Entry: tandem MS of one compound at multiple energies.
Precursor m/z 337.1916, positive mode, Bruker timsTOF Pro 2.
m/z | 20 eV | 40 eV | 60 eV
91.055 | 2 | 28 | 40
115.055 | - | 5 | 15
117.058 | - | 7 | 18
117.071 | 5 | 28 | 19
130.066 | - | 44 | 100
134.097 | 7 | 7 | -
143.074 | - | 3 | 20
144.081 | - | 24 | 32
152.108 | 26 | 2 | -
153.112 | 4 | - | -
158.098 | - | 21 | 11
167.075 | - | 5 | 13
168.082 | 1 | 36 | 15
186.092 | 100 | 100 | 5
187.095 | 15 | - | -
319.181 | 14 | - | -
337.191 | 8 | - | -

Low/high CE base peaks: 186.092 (C12H12NO+) / 130.066 (C9H8N+).
Precursor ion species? [M+H]+. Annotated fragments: 319.181 C21H23N2O+; 186.092 C12H12NO+; 168.082 C12H10N+; 167.075 C12H9N+; 158.098 C11H12N+; 152.108 C9H14NO+; 144.081 C10H10N+; 143.074 C10H9N+. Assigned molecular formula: C21H24N2O2. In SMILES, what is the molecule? O=C(CCCc1c[nH]c2ccccc12)NCC(O)Cc1ccccc1.
